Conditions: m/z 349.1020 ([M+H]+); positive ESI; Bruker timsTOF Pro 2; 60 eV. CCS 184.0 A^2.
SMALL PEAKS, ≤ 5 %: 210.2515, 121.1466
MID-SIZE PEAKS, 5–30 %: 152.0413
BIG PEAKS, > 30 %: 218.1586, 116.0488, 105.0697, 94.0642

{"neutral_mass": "348.0944", "candidate_formulas": "C17H17FN2O3S (+1.0 ppm), C12H20F4N2OS2 (-1.7 ppm), C18H18FO4P (+5.9 ppm), C12H20N4O4S2 (+6.1 ppm); 108 CHNOPSFCl formulas within 10 ppm", "formula": "C17H17FN2O3S", "precursor_ion": "C17H18FN2O3S+", "groups": "amide; aniline nitrogen; sulfonamide; benzene ring; aryl fluoride", "smiles": "Cc1ccc(NC(=O)c2ccccc2F)cc1N1CCCS1(=O)=O"}
